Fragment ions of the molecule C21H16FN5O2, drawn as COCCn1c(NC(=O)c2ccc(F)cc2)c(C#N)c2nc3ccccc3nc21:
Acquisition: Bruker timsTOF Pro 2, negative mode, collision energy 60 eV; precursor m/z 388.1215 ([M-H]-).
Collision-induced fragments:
234.0421[100] [C12H4N5O-]
193.0521[55] [C11H5N4-]
220.0628[22] [C12H6N5-]
287.0728[21] [C17H8FN4-]
208.0608[21]
330.0794[15] [C18H9FN5O-]
221.0454[14] [C12H5N4O-]
207.0595[12]
CCS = 204.6
